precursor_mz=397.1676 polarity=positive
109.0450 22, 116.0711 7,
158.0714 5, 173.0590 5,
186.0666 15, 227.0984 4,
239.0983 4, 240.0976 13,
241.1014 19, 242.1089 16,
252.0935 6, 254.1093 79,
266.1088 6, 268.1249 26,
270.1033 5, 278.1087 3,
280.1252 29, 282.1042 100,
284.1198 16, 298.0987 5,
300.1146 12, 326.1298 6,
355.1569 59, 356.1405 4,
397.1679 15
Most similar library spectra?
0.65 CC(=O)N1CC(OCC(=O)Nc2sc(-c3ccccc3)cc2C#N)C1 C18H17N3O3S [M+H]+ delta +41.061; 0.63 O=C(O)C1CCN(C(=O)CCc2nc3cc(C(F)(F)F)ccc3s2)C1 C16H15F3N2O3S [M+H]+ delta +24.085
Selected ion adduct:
[M+H]+
Formulas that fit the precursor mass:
C15H26ClF5N2O2 (+0.1 ppm), C14H26F5N2O3P (+0.5 ppm), C12H23F2N8O3P (+1.1 ppm), C21H21FN4O3 (+1.4 ppm), C13H28ClF3N4O2S (+7.5 ppm); 122 CHNOPSFCl formulas within 10 ppm
Which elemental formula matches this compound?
C21H21FN4O3
Elemental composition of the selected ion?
C21H22FN4O3+
Major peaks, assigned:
355.1569 C19H20FN4O2+; 282.1042 C16H13FN3O+; 280.1252 C17H15FN3+; 268.1249 C16H15FN3+; 254.1093 C15H13FN3+
Which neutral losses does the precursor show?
C2H2O (ketene) to 355.1569
What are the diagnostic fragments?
109.0450 = fluorobenzyl
Please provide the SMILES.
CC(=O)N1CC(OCC(=O)Nc2ccc3[nH]c(Cc4ccccc4F)nc3c2)C1
Instrument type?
Bruker timsTOF Pro 2
Which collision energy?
40 eV
CCS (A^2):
194.5
